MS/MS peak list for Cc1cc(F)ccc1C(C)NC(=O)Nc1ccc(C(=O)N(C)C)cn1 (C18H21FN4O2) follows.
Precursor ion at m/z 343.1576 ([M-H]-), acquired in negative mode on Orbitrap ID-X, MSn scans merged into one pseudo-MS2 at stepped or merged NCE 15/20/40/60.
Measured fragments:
```text
{40.0191, 2.1}
{50.0035, 6.3}
{91.0302, 14.6}
{92.0380, 30.2}
{96.0454, 2.4}
{120.0329, 9.1}
{137.0719, 2.0}
{148.0516, 25.8}
{149.0593, 2.7}
{164.0825, 100.0}
{343.1570, 3.8}
```
